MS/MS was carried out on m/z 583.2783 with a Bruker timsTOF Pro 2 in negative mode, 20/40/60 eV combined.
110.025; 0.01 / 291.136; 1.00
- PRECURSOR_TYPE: [2M-H]-
- State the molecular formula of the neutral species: C15H20N2O4
- Product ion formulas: 291.136 C15H19N2O4-
- Give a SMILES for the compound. O=C(c1cc(O)cc(O)n1)N1CCOC2(CCCCC2)C1
- Which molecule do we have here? 6-{1-oxa-4-azaspiro[5.5]undecane-4-carbonyl}pyridine-2,4-diol
